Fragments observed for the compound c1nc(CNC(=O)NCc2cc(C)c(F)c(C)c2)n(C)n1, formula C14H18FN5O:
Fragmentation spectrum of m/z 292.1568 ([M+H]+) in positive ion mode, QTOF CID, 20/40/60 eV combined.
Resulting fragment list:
intense, over 30%	84.056 [C3H6N3+] / 96.056 [C4H6N3+] / 113.083 [C4H9N4+] / 137.077 [C9H10F+]
moderate, 5 to 30%	91.054 [C7H7+] / 109.045 [C7H6F+] / 115.055 [C9H7+] / 139.062 [C5H7N4O+]
faint, up to 5%	122.053 [C8H7F+]
